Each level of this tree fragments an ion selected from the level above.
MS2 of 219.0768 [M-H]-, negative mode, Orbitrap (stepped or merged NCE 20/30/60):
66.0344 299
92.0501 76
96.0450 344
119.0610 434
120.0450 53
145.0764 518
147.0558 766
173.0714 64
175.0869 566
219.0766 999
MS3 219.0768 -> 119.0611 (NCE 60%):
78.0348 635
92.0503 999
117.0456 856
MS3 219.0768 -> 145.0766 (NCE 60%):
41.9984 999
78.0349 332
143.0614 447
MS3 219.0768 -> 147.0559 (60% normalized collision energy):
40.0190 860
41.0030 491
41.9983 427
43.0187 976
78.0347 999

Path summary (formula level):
C11H11N2O3- -(C4H4O3)-> C7H7N2-
C11H11N2O3- -(C2H2O3)-> C9H9N2-
C11H11N2O3- -(C3H4O2)-> C8H7N2O-
1. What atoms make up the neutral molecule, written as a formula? C11H12N2O3
2. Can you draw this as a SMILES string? O=C(O)C1CCCN1C(=O)c1ccncc1
